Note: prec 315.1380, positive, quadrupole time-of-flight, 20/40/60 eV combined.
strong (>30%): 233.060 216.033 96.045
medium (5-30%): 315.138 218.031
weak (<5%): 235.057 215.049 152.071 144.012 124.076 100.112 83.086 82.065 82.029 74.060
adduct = [M+H]+
formula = C14H22N2O4S
smiles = Cc1cc(CS(=O)(=O)C(C)C(=O)NC2CCCCC2)no1
